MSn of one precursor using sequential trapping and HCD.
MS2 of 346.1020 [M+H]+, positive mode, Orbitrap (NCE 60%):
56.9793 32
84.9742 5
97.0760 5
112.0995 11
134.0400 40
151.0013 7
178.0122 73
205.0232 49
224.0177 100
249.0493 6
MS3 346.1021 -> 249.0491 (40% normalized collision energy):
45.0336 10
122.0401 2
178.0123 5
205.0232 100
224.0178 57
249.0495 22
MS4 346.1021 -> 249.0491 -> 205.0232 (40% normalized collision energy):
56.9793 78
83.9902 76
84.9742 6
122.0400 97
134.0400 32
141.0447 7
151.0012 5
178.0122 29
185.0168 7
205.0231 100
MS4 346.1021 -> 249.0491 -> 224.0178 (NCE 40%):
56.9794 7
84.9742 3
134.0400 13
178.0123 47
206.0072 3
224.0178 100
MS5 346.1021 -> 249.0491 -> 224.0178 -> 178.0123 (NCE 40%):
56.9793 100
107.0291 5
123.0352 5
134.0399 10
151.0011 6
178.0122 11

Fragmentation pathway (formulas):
C17H17FN3O2S+ -(C5H7NO)-> C12H10FN2OS+ -(C2H4O)-> C10H6FN2S+
FORMULA: C17H16FN3O2S
SMILES: N1(C(=O)c2csc(-c3ccc(F)cc3)n2)CCN(C2CC2)C(=O)C1
